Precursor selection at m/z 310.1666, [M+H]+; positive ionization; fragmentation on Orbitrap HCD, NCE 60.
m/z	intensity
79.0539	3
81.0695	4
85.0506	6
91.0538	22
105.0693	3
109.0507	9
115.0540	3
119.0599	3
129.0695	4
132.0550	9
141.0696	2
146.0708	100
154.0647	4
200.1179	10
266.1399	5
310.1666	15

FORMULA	C17H19N5O
RDBE	11
SMILES	Cc1cnc(OCC2CCCN(c3ccc(C#N)cn3)C2)nc1
